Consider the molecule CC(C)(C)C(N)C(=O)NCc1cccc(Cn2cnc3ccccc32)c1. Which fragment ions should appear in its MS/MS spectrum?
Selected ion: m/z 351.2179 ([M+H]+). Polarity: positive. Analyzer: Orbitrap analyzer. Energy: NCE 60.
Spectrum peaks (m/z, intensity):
{"peak_list": [[120.0804, 100], [105.0695, 67], [86.0960, 30], [79.0539, 11], [103.0538, 9], [69.0695, 7], [93.0695, 5], [221.1071, 4], [91.0538, 4], [95.0487, 4]]}
